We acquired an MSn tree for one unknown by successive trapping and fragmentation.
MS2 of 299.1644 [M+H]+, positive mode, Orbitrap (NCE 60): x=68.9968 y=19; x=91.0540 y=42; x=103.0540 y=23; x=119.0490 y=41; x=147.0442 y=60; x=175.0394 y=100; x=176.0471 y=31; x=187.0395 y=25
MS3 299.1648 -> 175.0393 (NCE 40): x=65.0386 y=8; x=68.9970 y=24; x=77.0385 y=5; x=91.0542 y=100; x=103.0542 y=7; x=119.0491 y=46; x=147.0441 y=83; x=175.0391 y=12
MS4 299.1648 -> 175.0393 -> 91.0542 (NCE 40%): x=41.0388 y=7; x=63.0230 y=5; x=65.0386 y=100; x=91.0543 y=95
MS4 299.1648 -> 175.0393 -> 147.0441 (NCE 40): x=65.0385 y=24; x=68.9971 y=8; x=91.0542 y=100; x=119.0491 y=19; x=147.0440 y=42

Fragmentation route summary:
C19H23O3+ -(C9H16)-> C10H7O3+ -(CO)-> C9H7O2+
{"formula": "C19H22O3", "class": "Prenol lipids / Terpene lactones", "smiles": "CC(C)=CCCC(C)=CCc1cc2ccc(=O)oc2cc1O", "name": "Ostruthin", "main_family": "Apiaceae"}
